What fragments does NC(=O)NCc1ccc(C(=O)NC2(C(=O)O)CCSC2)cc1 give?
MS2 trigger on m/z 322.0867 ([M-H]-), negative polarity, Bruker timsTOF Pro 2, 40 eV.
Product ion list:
m/e:
232.109,215.082,191.083,189.103,160.076,149.072,148.076,106.065
Int.:
87,5,47,57,5,100,32,3
label:
C12H14N3O2-,C12H11N2O2-,C10H11N2O2-,C11H13N2O-,C10H10NO-,C8H9N2O-,C9H10NO-,C7H8N-
